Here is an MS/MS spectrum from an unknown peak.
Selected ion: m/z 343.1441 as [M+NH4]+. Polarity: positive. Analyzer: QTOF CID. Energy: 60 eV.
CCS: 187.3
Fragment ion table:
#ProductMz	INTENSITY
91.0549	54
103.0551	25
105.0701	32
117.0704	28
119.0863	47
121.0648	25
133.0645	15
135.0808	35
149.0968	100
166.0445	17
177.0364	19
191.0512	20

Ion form [M+NH4]+; neutral M computed as 343.1441 - 18.0338 = 325.1103.
Formula: C14H19N3O4S, +2.0 ppm, RDBE 7 (one of 56 candidates at 10 ppm).
So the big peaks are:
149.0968 C10H13O+, loss of C4H10N4O3S
119.0863 C9H11+, loss of C5H12N4O4S
117.0704 C9H9+, loss of C5H14N4O4S
105.0701 C8H9+, loss of C6H14N4O4S
91.0549 C7H7+, loss of C7H16N4O4S; benzyl/tropylium
Conclusion: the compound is COc1cc(C(C)C)c(S(=O)(=O)Nc2nonc2C)cc1C, formula C14H19N3O4S.
